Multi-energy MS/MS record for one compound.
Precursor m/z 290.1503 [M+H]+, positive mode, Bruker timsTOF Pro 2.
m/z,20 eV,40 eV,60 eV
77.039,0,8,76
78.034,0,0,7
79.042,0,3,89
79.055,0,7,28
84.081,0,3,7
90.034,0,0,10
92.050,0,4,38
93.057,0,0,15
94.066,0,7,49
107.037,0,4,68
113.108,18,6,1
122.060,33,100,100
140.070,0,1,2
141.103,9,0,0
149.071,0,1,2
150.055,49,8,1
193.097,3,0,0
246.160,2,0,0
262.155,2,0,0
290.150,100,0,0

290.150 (C15H20N3O3+) is most intense at low collision energy but is overtaken by 122.060 (C7H8NO+) at high collision energy.
Q: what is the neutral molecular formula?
C15H19N3O3
Annotated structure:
C1CN(C2CC2)C(=O)CN1C(=O)Cc1cccc(OC)n1
Name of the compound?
1-cyclopropyl-4-[2-(6-methoxypyridin-2-yl)acetyl]piperazin-2-one
